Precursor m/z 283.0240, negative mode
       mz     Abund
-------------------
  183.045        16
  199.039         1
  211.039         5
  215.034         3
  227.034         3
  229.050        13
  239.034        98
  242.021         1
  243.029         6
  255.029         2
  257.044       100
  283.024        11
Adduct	[M-H]-
Candidate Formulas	C14H3F3N4 (+1.0 ppm), C15H8O6 (-2.9 ppm), C8H13FN2O4S2 (+4.2 ppm), C11H5ClN8 (-4.6 ppm); 27 CHNOPSFCl formulas within 5 ppm
Formula	C15H8O6
Fragments	239.034 C14H7O4-; 227.034 C13H7O4-; 211.039 C13H7O3-; 183.045 C12H7O2-
Neutral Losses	CO2 (carbon dioxide) to 239.034
Class	Anthracenes / Anthracenecarboxylic acids and derivatives
Np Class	Polyketides; Polycyclic aromatic polyketides
Smiles	O=C(O)c1cc(O)c2c(c1)C(=O)c1cccc(O)c1C2=O
Name	Rhein
Main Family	Polygonaceae
Instrument	Orbitrap ID-X
Collision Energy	30% (normalized)
